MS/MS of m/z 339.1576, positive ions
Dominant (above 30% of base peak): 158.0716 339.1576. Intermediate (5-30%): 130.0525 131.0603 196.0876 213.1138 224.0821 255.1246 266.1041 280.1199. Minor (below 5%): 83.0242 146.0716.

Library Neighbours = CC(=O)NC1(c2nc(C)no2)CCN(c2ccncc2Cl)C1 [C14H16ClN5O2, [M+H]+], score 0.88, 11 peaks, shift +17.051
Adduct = [M+H]+
Formula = C17H18N6O2
Precursor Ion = C17H19N6O2+
Rdbe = 12
Smiles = CC(=O)NC1(c2nc(C)no2)CCN(c2ccnc3ccncc23)C1
Name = N-[3-(3-methyl-1,2,4-oxadiazol-5-yl)-1-(1,6-naphthyridin-4-yl)pyrrolidin-3-yl]acetamide
Instrument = Bruker timsTOF Pro 2
Collision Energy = stepped 20/40/60 eV
Ccs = 181.9
